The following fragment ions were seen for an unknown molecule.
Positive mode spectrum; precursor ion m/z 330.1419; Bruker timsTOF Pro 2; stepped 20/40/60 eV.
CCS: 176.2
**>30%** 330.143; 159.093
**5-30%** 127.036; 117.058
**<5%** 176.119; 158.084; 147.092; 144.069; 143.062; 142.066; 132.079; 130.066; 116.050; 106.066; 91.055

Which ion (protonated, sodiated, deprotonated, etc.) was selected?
[M+H]+
Which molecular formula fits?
C18H17F2N3O
Structure, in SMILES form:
Cc1cccc2nc(CNC(=O)Cc3c(F)cccc3F)n(C)c12
Which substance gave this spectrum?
2-(2,6-difluorophenyl)-N-[(1,7-dimethyl-1H-1,3-benzodiazol-2-yl)methyl]acetamide
